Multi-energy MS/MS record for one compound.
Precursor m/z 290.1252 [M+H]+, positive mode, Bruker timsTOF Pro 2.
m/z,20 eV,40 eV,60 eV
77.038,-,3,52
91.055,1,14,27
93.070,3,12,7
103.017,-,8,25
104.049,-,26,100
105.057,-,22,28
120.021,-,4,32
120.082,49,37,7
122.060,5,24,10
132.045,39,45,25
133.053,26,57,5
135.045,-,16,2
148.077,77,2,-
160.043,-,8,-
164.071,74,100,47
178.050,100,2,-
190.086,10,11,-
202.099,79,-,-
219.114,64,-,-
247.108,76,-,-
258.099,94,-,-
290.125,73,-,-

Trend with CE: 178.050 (C9H8NO3+) dominant early, 104.049 (C7H6N+) dominant late.
{"fragments": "258.099 C12H12N5O2+, 178.050 C9H8NO3+, 164.071 C9H10NO2+, 148.077 C9H10NO+, 135.045 C8H7O2+, 132.045 C8H6NO+, 122.060 C7H8NO+, 120.082 C8H10N+", "formula": "C13H15N5O3", "smiles": "CCc1nnnn1CC(=O)Nc1ccc(C(=O)OC)cc1"}
